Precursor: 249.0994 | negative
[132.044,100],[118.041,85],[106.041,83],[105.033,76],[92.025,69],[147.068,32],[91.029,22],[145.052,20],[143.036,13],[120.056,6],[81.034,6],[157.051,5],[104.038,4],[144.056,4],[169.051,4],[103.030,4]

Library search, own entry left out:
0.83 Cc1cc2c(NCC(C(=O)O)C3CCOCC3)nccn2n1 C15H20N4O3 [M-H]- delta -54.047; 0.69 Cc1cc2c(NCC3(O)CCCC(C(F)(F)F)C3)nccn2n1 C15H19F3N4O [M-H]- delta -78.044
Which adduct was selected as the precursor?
[M-H]-
Which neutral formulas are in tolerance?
C11H14N4O3 (+0.3 ppm), C10H18O7 (+5.7 ppm), C9H19N2O4P (-6.3 ppm); 11 CHNOPSFCl formulas within 10 ppm
What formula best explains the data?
C11H14N4O3
Which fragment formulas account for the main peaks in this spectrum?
169.051 C9H5N4-, 147.068 C7H7N4-, 145.052 C7H5N4-, 144.056 C8H6N3-, 143.036 C7H3N4-, 120.056 C6H6N3-, 118.041 C6H4N3-, 103.030 C6H3N2-
Molecular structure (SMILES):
Cc1cc2c(NCC(C)(O)C(=O)O)nccn2n1
What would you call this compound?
2-hydroxy-2-methyl-3-({2-methylpyrazolo[1,5-a]pyrazin-4-yl}amino)propanoic acid
Instrument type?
Bruker timsTOF Pro 2
Energy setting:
60 eV
CCS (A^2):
158.4
